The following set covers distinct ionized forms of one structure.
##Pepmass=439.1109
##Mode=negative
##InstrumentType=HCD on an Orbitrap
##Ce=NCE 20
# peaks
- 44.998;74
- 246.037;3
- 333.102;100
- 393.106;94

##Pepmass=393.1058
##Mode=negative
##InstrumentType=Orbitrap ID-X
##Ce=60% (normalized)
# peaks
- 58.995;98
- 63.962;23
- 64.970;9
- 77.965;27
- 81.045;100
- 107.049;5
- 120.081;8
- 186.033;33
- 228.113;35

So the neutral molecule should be 394.1127 from 439.1109 as [M+HCOO]-, 394.1131 from 393.1058 as [M-H]-.
Question: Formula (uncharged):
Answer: C17H22N4O3S2
Question: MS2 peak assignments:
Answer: from the [M-H]- precursor, 64.970 HO2S-; 63.962 O2S-; 58.995 C2H3S-
Question: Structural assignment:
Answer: Cc1cc(C)cc(NC(=O)c2cn(C)nc2S(=O)(=O)N2CCSCC2)c1
Question: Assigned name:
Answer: N-(3,5-DIMETHYLPHENYL)-1-METHYL-3-(THIOMORPHOLINE-4-SULFONYL)-1H-PYRAZOLE-4-CARBOXAMIDE
